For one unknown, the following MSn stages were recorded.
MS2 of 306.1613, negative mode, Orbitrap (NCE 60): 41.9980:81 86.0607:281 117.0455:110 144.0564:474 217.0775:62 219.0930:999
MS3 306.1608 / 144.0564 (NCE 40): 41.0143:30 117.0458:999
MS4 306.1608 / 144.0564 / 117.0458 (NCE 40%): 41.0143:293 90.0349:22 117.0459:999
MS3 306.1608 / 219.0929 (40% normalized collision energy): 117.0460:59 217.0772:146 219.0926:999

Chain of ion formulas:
C19H20N3O-, minus C11H14O gives C8H6N3-, minus CHN gives C7H5N2-
C19H20N3O-, minus C4H9NO gives C15H11N2-
1. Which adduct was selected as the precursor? [M-H]-
2. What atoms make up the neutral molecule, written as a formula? C19H21N3O
3. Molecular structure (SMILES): CC(C)C(=O)NC(Cc1ccccc1)c1nc2ccccc2[nH]1
